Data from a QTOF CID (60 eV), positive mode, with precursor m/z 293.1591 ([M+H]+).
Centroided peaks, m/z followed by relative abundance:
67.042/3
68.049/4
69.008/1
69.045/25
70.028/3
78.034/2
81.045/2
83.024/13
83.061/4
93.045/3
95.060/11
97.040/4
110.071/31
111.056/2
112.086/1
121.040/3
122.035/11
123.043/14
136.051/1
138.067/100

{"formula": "C12H19F3N4O", "smiles": "n1c(C)cc(NC(=O)N(CCCC)CC(F)(F)F)n1C"}
